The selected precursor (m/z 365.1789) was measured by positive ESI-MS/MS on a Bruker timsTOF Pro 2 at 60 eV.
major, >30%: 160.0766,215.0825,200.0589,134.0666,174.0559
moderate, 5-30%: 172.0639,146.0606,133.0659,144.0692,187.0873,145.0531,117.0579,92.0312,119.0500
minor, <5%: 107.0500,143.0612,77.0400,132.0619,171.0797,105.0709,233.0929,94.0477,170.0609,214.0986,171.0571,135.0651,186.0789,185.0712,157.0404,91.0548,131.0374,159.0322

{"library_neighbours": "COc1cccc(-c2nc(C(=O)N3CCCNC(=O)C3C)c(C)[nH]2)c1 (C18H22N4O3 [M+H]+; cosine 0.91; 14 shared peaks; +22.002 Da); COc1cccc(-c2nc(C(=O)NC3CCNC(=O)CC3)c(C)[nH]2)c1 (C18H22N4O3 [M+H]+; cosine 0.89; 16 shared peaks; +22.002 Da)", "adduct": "[M+H]+", "candidate_formulas": "C18H22F2N4O2 (+1.5 ppm), C10H21FN10O4 (-4.1 ppm), C10H27ClF2N8S (-5.4 ppm), C14H18F2N10 (+8.9 ppm), C16H30FN2O2PS (-9.2 ppm); 65 CHNOPSFCl formulas within 10 ppm", "formula": "C18H22F2N4O2", "precursor_ion": "C18H23F2N4O2+", "fragments": "215.0825 C12H11N2O2+; 144.0692 C6H9FN2O+; 134.0666 C5H8F2N2+; 92.0312 C3H4F2N+", "smiles": "COc1cccc(-c2nc(C(=O)NC3CCN(CC(F)F)C3)c(C)[nH]2)c1"}
